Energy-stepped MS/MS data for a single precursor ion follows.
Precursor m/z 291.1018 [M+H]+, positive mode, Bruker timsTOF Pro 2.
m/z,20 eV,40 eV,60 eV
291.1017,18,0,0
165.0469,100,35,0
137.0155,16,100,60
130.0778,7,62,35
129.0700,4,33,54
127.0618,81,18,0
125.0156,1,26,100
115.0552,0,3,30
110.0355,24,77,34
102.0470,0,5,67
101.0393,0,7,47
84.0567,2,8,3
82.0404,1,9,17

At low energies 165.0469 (C10H10Cl+) dominates the spectrum; 125.0156 (C7H6Cl+) does so at high energies.
1. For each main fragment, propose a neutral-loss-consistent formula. 165.0469 C10H10Cl+; 137.0155 C8H6Cl+; 130.0778 C10H10+; 129.0700 C10H9+; 127.0618 C4H7N4O+; 125.0156 C7H6Cl+; 115.0552 C9H7+; 110.0355 C4H4N3O+
2. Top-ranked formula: C14H15ClN4O
3. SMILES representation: O=C(Nc1cn[nH]c1)NC1(c2ccc(Cl)cc2)CCC1
